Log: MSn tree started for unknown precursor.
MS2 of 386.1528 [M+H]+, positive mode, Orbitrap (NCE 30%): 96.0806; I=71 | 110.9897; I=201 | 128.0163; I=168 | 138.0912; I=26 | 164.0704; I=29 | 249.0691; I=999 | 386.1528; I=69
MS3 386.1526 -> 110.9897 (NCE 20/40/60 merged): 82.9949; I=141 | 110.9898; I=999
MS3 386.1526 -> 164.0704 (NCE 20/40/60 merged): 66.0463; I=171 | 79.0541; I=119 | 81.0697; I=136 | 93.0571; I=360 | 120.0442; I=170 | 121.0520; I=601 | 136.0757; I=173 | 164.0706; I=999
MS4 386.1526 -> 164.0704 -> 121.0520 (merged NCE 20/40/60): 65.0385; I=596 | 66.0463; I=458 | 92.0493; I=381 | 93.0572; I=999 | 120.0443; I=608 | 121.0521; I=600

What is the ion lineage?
C20H24N3O3S+ -(C15H21N3O2)-> C5H3OS+
C20H24N3O3S+ -(C11H14N2OS)-> C9H10NO2+ -(C2H3O)-> C7H7NO+
- Anyone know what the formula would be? C20H23N3O3S
- Top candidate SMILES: COc1ccc(C)cc1NC(=O)N1CC2CC(NC(=O)c3cccs3)C1C2
